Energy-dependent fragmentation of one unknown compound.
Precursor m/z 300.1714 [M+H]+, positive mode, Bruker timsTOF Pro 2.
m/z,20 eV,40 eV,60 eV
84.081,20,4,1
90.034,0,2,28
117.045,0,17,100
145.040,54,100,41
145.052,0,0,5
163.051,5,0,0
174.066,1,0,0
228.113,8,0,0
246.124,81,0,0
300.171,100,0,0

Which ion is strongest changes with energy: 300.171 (C17H22N3O2+) at the low end, 117.045 (C7H5N2+) at the high end.
FRAGMENTS: 246.124 C13H16N3O2+; 145.040 C8H5N2O+; 117.045 C7H5N2+; 90.034 C6H4N+; 84.081 C5H10N+
FORMULA: C17H21N3O2
SMILES: O=C(c1cccc2[nH]cnc12)N1CCCC(OCC2CC2)C1
